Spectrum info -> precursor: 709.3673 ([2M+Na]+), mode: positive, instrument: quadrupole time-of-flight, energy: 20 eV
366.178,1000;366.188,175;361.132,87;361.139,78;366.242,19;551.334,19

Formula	C19H25N3O3
Precursor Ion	C38H50N6NaO6+
Fragments	366.178 C19H25N3NaO3+
